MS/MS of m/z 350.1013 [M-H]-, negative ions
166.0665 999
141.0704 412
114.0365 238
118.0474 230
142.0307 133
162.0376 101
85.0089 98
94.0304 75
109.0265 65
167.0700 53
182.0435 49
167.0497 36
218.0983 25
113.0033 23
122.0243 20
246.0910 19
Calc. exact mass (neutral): 351.1082. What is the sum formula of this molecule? C18H16F3NO3. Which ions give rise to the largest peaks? 166.0665 C12H8N-, 141.0704 C11H9-, 118.0474 C5H6F2N-. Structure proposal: O=C(O)C1CN(C(=O)Cc2cccc3ccccc23)CC1C(F)(F)F. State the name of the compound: (3S,4S)-1-[2-(naphthalen-1-yl)acetyl]-4-(trifluoromethyl)pyrrolidine-3-carboxylic acid. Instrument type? Bruker timsTOF Pro 2. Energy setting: 60 eV. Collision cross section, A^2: 178.2.
